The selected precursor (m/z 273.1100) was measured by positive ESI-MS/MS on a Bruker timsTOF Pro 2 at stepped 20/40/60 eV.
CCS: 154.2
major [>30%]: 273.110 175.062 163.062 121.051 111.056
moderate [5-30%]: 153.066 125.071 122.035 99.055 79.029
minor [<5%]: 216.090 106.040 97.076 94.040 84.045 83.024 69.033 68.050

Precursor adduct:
[M+H]+
Precursor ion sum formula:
C12H13N6O2+
What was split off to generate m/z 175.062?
C4H6N2O
Anyone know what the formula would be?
C12H12N6O2
Deduced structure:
Cc1noc(CCCc2nc(-c3cnccn3)no2)n1
